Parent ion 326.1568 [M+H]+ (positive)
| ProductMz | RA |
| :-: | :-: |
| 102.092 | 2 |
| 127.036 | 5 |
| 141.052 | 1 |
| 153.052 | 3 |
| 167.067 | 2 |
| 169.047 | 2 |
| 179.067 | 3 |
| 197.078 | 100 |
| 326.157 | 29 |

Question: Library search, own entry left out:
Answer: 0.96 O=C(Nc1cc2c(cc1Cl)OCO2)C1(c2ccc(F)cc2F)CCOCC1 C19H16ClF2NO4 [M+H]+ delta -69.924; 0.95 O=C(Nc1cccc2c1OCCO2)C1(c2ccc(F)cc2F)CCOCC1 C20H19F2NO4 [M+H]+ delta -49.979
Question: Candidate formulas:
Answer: C20H23NOS (-1.6 ppm), C17H21F2NO3 (+1.8 ppm), C15H23F4NS (+2.4 ppm), C20H20FNO2 (+5.3 ppm); 32 CHNOPSFCl formulas within 10 ppm
Question: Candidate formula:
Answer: C17H21F2NO3
Question: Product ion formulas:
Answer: 197.078 C11H11F2O+, 153.052 C9H7F2+, 127.036 C7H5F2+
Question: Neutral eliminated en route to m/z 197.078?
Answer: C6H11NO2
Question: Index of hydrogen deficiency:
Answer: 7
Question: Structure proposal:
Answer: CC1CN(C(=O)C2(c3ccc(F)cc3F)CCOCC2)CCO1
Question: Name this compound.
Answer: 4-[4-(2,4-difluorophenyl)oxane-4-carbonyl]-2-methylmorpholine
Question: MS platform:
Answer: Bruker timsTOF Pro 2
Question: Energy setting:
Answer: 20 eV
Question: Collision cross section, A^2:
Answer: 164.4
